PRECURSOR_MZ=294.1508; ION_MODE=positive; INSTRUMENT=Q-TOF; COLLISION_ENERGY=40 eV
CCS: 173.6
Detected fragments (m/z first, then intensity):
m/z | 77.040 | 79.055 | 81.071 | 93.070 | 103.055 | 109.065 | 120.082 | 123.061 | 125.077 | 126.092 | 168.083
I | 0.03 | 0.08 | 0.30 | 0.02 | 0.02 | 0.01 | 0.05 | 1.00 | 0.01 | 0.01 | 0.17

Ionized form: [M+H]+. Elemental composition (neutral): C16H20FNO3. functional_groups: carboxylic acid, amide, benzene ring, aryl fluoride. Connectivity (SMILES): Cc1ccc(F)c(CC(=O)NC2CCC(C(=O)O)CC2)c1. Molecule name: 4-[2-(2-fluoro-5-methylphenyl)acetamido]cyclohexane-1-carboxylic acid.
